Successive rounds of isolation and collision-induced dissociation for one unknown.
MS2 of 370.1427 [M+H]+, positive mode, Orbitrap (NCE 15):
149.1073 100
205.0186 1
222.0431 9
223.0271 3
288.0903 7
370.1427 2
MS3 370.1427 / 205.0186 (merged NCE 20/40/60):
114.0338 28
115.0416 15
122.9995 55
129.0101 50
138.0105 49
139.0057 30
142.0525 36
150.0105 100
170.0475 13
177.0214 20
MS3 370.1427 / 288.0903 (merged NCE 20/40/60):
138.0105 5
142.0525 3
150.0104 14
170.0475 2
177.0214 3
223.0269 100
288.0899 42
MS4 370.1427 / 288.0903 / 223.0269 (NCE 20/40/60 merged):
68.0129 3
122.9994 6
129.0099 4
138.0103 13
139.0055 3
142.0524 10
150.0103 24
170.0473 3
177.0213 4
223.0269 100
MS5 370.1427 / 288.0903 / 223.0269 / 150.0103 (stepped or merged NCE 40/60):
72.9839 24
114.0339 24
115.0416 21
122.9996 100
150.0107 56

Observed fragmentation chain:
C19H21ClN5O+, minus C4H6N2 gives C15H15ClN3O+
Question: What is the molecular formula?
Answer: C19H20ClN5O
Question: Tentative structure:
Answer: Cn1cc(C2CCCCN2C(=O)c2cn(-c3cccc(Cl)c3)cn2)cn1
